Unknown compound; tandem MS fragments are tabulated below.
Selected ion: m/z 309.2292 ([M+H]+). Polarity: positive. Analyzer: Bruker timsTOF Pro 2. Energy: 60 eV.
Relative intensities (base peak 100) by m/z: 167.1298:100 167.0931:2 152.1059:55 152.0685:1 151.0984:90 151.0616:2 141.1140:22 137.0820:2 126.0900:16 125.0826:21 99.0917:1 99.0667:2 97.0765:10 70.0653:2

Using [M+H]+, the arithmetic 309.2292 - 1.0073 gives 308.2219 Da for M.
10 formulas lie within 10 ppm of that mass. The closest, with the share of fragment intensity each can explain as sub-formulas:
C16H28N4O2 +2.3 ppm, 100%
C14H33N2O3P -3.1 ppm, 75%
C9H25FN10O +7.3 ppm, 64%
C11H26F2N8 -9.5 ppm, 33%
Looks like C16H28N4O2 is the answer: fragments fit, +2.3 ppm, RDBE 5.
Here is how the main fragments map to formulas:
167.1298 C8H15N4+, loss of C8H14O2
152.1059 C9H14NO+, loss of C7H15N3O
151.0984 C7H11N4+, loss of C9H18O2
141.1140 C6H13N4+, loss of C10H16O2
126.0900 C7H12NO+, loss of C9H17N3O
125.0826 C5H9N4+, loss of C11H20O2
Which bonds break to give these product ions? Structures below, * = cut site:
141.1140 *Nc1nc(C(C)C)nn1C
So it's CC(OC1CCCCCC1)C(=O)Nc1nc(C(C)C)nn1C, which fits C16H28N4O2.
